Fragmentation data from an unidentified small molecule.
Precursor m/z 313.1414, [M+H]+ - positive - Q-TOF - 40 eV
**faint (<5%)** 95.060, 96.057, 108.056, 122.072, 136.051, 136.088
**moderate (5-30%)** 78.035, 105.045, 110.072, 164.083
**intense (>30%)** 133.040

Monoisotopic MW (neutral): 312.1335. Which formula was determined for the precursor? C15H17N6O2+. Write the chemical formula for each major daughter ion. 164.083 C8H10N3O+, 133.040 C7H5N2O+, 110.072 C5H8N3+, 105.045 C6H5N2+, 78.035 C5H4N+. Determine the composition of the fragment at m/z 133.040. C7H5N2O+. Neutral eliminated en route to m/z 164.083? C7H7N3O. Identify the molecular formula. C15H16N6O2. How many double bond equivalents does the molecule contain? 11. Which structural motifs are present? amide, lactam, nitrile, pyrazole. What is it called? 4-cyano-1-methyl-N-[1-(1-methyl-1H-pyrazol-4-yl)-2-oxopyrrolidin-3-yl]-1H-pyrrole-2-carboxamide. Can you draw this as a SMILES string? Cn1cc(N2CCC(NC(=O)c3cc(C#N)cn3C)C2=O)cn1.
